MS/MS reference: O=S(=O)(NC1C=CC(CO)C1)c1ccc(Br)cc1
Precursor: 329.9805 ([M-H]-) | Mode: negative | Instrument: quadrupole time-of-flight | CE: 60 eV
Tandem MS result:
+++, 30-100% at m/z 78.920 [Br-].
++, 5-30% at m/z 79.981 [H2NO2S-]	233.920	233.925 [C6H5BrNO2S-].
+, 0-5% at m/z 154.949 [C6H4Br-]	77.966 [NO2S-]	78.972 [HNO2S-].
